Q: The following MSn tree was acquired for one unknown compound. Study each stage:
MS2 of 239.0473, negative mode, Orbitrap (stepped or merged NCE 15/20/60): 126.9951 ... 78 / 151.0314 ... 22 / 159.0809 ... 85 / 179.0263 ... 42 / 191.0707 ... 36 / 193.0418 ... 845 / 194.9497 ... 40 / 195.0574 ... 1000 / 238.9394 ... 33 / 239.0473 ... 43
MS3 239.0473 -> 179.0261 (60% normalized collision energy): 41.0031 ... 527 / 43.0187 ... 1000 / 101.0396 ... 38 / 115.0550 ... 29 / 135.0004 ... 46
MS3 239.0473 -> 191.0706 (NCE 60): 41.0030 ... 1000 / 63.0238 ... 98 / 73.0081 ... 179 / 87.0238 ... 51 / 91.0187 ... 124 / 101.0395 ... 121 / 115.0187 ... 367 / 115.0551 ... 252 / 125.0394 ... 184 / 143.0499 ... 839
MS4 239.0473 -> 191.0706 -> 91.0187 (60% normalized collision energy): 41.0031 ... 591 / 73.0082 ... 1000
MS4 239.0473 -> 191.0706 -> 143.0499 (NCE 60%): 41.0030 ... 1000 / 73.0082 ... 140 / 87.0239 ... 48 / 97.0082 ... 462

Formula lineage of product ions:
C12H12ClO3- -(C2H4O2)-> C10H8ClO-
C12H12ClO3- -(CHCl)-> C11H11O3- -(C5H8O2)-> C6H3O-
C12H12ClO3- -(CHCl)-> C11H11O3- -(CH4O2)-> C10H7O-
{"adduct": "[M-H]-", "formula": "C12H13ClO3", "smiles": "O=C(O)C1(c2ccc(Cl)cc2)CCOCC1"}
